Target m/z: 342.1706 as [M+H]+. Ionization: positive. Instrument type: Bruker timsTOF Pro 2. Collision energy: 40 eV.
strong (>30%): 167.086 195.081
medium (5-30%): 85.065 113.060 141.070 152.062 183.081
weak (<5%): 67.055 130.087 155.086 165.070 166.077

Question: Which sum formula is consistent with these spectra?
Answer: C20H23NO4
Question: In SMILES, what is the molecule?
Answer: O=C(O)C(CNC(=O)C1CCCOC1)Cc1ccc2ccccc2c1
